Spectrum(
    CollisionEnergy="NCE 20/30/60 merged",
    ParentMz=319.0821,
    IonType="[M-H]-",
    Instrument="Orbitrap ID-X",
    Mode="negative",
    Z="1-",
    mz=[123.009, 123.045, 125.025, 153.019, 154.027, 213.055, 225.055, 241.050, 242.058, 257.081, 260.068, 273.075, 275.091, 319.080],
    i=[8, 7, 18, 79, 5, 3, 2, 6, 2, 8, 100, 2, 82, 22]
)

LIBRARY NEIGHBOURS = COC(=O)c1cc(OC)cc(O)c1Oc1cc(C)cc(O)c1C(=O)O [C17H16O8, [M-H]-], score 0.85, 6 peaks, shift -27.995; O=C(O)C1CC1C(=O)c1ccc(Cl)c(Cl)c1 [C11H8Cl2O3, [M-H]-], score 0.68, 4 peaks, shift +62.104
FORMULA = C16H16O7
FRAGMENTS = 275.091 C15H15O5-, 260.068 C14H12O5-, 257.081 C15H13O4-, 241.050 C14H9O4-, 153.019 C7H5O4-, 125.025 C6H5O3-, 123.045 C7H7O2-, 123.009 C6H3O3-
CLASS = Benzenoids > Benzene and substituted derivatives > Diphenylethers
NAME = barceloneic acid A
SMILES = COc1cc(O)c(Oc2cc(C)cc(O)c2C(=O)O)c(CO)c1
